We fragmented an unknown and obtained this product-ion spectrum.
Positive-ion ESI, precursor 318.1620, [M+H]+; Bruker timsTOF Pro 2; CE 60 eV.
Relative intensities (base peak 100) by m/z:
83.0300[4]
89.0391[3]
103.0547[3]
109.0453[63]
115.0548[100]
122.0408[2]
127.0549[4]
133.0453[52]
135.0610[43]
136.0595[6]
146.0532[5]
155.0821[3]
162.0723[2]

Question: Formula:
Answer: C17H20FN3O2
Question: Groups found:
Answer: secondary amine; benzene ring; aryl fluoride
Question: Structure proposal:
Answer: Fc1ccccc1C1(NCc2nnc(C3CCCOC3)o2)CC1
Question: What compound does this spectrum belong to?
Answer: 1-(2-fluorophenyl)-N-{[5-(oxan-3-yl)-1,3,4-oxadiazol-2-yl]methyl}cyclopropan-1-amine
